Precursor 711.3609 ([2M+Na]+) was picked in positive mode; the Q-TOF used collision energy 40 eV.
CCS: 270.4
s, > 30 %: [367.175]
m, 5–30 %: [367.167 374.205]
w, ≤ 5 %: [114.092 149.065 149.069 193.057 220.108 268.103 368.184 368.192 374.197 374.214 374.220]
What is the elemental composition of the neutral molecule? C18H24N4O3. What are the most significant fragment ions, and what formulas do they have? 367.175 C18H24N4NaO3+. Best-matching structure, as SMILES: c1ccc(C)c(C)c1NC(=O)CN(C)C(=O)c1cc(CN(C)C)on1.
